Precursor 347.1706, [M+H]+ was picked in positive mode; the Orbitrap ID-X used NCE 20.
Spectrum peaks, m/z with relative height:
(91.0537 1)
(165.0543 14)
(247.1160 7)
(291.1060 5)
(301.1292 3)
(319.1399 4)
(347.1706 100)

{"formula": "C17H22N4O4", "smiles": "CCOc1ncc(NC(=O)c2ccc(OC)c(OC)c2)c(N(C)C)n1"}
